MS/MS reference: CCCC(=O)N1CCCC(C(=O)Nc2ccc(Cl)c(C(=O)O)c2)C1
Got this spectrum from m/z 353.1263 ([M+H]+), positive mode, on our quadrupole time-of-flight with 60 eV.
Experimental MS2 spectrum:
  229.099  2
  170.001  8
  112.076  47
  84.081  100
  69.070  4
  67.054  2
CCS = 185.3
